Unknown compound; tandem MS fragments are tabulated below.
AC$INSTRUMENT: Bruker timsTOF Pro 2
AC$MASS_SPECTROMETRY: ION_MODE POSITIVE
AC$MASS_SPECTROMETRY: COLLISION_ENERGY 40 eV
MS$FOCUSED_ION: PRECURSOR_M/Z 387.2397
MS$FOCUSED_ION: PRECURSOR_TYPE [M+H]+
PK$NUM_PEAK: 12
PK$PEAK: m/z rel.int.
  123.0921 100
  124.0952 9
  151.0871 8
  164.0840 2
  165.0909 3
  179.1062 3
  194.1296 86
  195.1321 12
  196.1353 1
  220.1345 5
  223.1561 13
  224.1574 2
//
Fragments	223.1561 C11H19N4O+; 194.1296 C10H16N3O+; 123.0921 C7H11N2+
Formula	C21H30N4O3
Smiles	COc1cc2c(cc1OC)CN(CCNC(=O)Cc1c(C)nn(C)c1C)CC2
